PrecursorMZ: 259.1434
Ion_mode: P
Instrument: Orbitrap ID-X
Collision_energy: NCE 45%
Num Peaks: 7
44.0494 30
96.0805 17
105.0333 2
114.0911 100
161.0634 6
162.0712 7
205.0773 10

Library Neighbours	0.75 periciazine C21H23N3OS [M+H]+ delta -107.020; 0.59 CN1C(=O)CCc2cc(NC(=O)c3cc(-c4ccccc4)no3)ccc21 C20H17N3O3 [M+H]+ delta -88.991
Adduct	[M+H]+
Formula	C15H18N2O2
Fragments	114.0911 C6H12NO+, 96.0805 C6H10N+, 44.0494 C2H6N+
